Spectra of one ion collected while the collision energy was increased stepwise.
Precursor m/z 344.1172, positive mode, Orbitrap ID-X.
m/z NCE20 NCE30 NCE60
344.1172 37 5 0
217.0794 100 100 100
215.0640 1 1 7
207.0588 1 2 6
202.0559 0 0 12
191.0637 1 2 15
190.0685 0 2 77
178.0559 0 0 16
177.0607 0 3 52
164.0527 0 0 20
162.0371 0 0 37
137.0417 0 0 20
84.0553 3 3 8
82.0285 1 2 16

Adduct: [M+H]+
Formula: C16H17N5O2S
Smiles: Cc1ccc(C)c2sc(N3CC(OC(=O)c4cn(C)nn4)C3)nc12
